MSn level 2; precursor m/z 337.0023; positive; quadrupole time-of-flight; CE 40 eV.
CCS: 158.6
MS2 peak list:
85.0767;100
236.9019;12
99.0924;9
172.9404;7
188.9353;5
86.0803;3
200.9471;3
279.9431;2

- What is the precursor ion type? [M+H]+
- Elemental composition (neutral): C11H14BrFN2O2S
- Anyone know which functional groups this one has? secondary amine; sulfonamide; benzene ring; piperazine; aryl fluoride; aryl bromide
- Enter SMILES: CC1CNCCN1S(=O)(=O)c1c(F)cccc1Br
